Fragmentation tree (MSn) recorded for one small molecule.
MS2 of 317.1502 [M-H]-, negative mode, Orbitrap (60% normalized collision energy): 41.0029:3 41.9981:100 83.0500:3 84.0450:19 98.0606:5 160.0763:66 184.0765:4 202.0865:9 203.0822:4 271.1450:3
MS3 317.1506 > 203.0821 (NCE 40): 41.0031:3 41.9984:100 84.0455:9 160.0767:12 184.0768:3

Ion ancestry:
C17H21N2O4- -(C6H10O2)-> C11H11N2O2-
formula: C17H22N2O4
smiles: O=C(NC1(CO)CCOCC1)c1cccc(N2CCCC2=O)c1
